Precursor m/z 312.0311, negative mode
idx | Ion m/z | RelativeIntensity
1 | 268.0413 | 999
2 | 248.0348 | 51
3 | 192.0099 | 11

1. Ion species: [M-H]-
2. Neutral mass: 313.0384
3. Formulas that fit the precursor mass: C14H10F3NO2S (-0.2 ppm), C7H14ClF2NO8 (+2.5 ppm), C9H11ClF3N5S (+2.5 ppm), C17H9F2NOS (+3.5 ppm); 35 CHNOPSFCl formulas within 5 ppm
4. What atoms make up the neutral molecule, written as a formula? C14H10F3NO2S
5. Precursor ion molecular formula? C14H9F3NO2S-
6. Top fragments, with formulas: 268.0413 C13H9F3NS-, 248.0348 C13H8F2NS-
7. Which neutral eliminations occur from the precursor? CO2 (carbon dioxide) to 268.0413
8. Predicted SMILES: Nc1cc(C(F)(F)F)ccc1Sc1ccccc1C(=O)O
9. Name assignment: 2-{[2-amino-4-(trifluoromethyl)phenyl]sulfanyl}benzoic acid
10. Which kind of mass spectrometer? Orbitrap ID-X
11. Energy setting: NCE 30%
